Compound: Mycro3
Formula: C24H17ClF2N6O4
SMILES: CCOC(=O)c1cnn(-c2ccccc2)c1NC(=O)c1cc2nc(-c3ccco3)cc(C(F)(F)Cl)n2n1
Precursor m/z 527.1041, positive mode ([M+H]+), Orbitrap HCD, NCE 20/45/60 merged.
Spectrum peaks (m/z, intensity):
131.0603 (11), 143.0603 (9, C9H7N2+), 158.0713 (8, C9H8N3+), 159.0553 (9, C9H7N2O+), 168.0318 (19), 176.9917 (13), 184.0509 (13, C10H6N3O+), 186.0666 (52, C10H8N3O+), 187.0504 (18), 195.0428 (9), 205.0449 (12), 205.0614 (13), 212.0460 (100, C11H6N3O2+), 230.0567 (92), 258.0879 (39), 314.0150 (84), 446.0954 (8), 463.0540 (11), 481.0633 (54, C22H12ClF2N6O3+), 527.1045 (50, C24H18ClF2N6O4+)
